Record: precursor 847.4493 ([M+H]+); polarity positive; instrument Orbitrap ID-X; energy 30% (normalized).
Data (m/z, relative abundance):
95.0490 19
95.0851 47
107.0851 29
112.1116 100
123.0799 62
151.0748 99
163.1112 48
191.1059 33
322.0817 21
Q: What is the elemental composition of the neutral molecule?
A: C46H62N4O11
Q: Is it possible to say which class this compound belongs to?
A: Phenylpropanoids and polyketides / Macrolactams
Q: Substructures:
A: ester; lactam; ketone; phenol; alcohol; methoxy; tertiary amine
Q: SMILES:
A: COC1C=COC2(C)Oc3c(C)c(O)c4c(c3C2=O)C2=NC3(CCN(CC(C)C)CC3)NC2=C(NC(=O)C(C)=CC=CC(C)C(O)C(C)C(O)C(C)C(OC(C)=O)C1C)C4=O
Q: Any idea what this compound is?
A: Rifabutin
